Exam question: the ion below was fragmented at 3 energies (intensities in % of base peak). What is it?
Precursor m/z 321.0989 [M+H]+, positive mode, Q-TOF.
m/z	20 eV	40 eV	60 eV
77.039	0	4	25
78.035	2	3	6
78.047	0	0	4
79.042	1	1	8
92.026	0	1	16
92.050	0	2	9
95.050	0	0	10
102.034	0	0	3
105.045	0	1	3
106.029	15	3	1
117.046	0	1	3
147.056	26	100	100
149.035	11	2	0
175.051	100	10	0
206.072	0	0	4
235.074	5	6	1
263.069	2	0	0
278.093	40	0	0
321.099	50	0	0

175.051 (C9H7N2O2+) is most intense at low collision energy but is overtaken by 147.056 (C8H7N2O+) at high collision energy.
1. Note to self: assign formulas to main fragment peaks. 175.051 C9H7N2O2+; 147.056 C8H7N2O+; 95.050 C6H7O+; 92.026 C4H2N3+; 77.039 C6H5+
2. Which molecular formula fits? C17H12N4O3
3. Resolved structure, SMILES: COc1ccc(-c2noc(-c3cc(-c4cccnc4)on3)n2)cc1
